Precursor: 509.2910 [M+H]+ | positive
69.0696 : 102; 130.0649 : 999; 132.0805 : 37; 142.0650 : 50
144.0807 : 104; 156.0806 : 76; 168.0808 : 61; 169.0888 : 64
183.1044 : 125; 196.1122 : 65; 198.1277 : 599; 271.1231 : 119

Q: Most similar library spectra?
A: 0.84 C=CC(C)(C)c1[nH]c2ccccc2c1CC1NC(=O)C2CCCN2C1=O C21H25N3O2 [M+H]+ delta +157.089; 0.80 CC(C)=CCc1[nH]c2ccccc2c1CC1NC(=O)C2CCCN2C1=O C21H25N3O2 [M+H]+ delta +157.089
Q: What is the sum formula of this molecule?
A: C32H36N4O2
Q: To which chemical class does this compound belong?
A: Organoheterocyclic compounds > Indoles and derivatives > Pyrroloindoles
Q: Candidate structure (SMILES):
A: C=CC(C)(C)C12CC3C(=O)N4C(CC5(C(C)(C)C=C)c6ccccc6NC45)C(=O)N3C1Nc1ccccc12
Q: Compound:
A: Amauromine
Q: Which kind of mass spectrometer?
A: Orbitrap ID-X
Q: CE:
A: NCE 60
